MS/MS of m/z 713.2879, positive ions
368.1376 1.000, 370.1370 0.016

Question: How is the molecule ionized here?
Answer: [2M+Na]+
Question: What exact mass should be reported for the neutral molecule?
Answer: 345.1489
Question: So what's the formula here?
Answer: C18H20FN3O3
Question: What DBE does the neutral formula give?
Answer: 10
Question: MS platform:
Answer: Bruker timsTOF Pro 2
Question: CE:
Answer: 60 eV
Question: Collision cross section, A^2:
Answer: 244.9
